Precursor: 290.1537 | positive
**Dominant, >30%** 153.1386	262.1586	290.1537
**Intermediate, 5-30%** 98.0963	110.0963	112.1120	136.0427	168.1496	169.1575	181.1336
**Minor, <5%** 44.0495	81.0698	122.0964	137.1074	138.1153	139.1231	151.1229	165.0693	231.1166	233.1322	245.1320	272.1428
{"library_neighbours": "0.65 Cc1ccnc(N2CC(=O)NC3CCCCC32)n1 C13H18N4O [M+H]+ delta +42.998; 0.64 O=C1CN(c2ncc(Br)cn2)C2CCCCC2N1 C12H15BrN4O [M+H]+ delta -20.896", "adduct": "[M+H]+", "candidate_formulas": "C12H20F5NO (-0.3 ppm), C20H19NO (-0.8 ppm), C12H23N3O3S (+1.4 ppm), C12H21ClFN5 (-1.8 ppm), C15H19F4N (+3.7 ppm); 9 CHNOPSFCl formulas within 5 ppm", "formula": "C12H23N3O3S", "fragments": "262.1586 C11H24N3O2S+; 181.1336 C10H17N2O+; 168.1496 C9H18N3+; 153.1386 C9H17N2+; 136.0427 C4H10NO2S+; 112.1120 C7H14N+; 110.0963 C7H12N+; 98.0963 C6H12N+", "neutral_losses": "CO (carbon monoxide) to 262.1586", "smiles": "CCS(=O)(=O)NCCN1CC(=O)NC2CCCCC21", "instrument": "Orbitrap ID-X", "collision_energy": "30% (normalized)"}
